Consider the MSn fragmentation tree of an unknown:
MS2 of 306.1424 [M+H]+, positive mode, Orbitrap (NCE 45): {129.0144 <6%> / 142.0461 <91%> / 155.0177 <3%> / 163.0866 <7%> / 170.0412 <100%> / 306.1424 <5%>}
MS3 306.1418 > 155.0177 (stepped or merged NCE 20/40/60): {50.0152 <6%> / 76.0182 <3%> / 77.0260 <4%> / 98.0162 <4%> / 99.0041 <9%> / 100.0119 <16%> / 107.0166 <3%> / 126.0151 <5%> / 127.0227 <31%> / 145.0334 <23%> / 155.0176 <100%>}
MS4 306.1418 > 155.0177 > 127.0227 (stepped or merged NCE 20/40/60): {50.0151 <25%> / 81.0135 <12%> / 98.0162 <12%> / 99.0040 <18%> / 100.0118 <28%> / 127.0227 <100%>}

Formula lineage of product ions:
C16H18F2N3O+ -(C9H15N2)-> C7H3F2NO+ -(CO)-> C6H3F2N+
{"formula": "C16H17F2N3O", "smiles": "CN(C(=O)c1c2c(nn1C)CCCC2)c1cc(F)ccc1F"}
